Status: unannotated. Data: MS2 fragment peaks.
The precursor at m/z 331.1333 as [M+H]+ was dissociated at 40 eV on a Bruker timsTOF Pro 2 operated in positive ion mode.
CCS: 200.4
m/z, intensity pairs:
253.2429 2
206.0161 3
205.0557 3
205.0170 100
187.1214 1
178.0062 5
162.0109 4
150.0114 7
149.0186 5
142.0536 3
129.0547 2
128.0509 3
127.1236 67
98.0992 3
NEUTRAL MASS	330.1247
PRECURSOR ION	C17H20ClN4O+
FORMULA	C17H19ClN4O
RDBE	10
SMILES	O=C(c1c[nH]nc1-c1ccccc1Cl)N1CCC2(CC1)CNC2
NAME	7-[3-(2-chlorophenyl)-1H-pyrazole-4-carbonyl]-2,7-diazaspiro[3.5]nonane
